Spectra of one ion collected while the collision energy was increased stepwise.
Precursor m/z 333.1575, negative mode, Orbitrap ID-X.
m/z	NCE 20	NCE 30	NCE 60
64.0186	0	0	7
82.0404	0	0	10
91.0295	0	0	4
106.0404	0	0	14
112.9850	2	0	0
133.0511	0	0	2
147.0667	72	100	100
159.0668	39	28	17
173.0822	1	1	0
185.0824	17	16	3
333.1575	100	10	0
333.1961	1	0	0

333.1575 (C17H17N8-) rules the low-energy spectrum, and 147.0667 (C7H7N4-) rules the high-energy one.
Question: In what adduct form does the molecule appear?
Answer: [M-H]-
Question: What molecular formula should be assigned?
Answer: C17H18N8
Question: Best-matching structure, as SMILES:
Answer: c1c[nH]c2c(N3CCN(c4cc(C)nc5ccnn45)CC3)ncnc12
